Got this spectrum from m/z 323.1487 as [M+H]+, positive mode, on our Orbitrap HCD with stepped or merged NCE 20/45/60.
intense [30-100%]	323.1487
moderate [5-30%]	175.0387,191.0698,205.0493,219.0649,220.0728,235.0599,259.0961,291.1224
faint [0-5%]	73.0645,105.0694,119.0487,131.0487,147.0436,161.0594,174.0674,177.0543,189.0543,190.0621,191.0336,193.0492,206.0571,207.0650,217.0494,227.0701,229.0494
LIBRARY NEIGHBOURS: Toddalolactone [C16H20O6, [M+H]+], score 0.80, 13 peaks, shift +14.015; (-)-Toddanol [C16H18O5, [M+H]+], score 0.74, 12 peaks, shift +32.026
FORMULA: C17H22O6
FRAGMENTS: 291.1224 C16H19O5+; 259.0961 C15H15O4+; 235.0599 C12H11O5+; 220.0728 C12H12O4+; 219.0649 C12H11O4+; 205.0493 C11H9O4+; 191.0698 C11H11O3+; 175.0387 C10H7O3+
CLASS: Phenylpropanoids and polyketides / Coumarins and derivatives
NP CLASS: Shikimates and Phenylpropanoids; Coumarins; Simple coumarins
GROUPS: alcohol, methoxy, benzene ring
NAME: 6-[(2S)-2-hydroxy-3-methoxy-3-methylbutyl]-5,7-dimethoxychromen-2-one
SMILES: COc1cc2oc(=O)ccc2c(OC)c1CC(O)C(C)(C)OC
